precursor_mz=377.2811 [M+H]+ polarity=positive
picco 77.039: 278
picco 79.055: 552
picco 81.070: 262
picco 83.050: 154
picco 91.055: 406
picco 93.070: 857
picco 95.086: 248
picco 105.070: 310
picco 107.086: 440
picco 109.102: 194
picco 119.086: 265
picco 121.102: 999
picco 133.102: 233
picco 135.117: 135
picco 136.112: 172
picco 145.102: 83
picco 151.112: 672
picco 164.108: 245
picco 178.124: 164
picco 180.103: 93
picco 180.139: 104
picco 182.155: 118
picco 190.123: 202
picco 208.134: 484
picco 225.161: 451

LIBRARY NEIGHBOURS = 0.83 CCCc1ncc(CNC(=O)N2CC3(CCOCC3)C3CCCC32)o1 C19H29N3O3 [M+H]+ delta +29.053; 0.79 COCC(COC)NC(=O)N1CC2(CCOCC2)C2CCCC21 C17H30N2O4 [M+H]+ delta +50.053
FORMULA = C22H36N2O3
FRAGMENTS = 225.161 C12H21N2O2+, 208.134 C12H18NO2+, 151.112 C10H15O+, 121.102 C9H13+, 107.086 C8H11+, 93.070 C7H9+, 91.055 C7H7+, 79.055 C6H7+
RDBE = 6
GROUPS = urea; pyrrolidine
SMILES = O=C(NC1CCOC2(CCCCC2)C1)N1CC2(CCOCC2)C2CCCC21
INSTRUMENT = Bruker timsTOF Pro 2
COLLISION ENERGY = 60 eV
CCS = 195.3
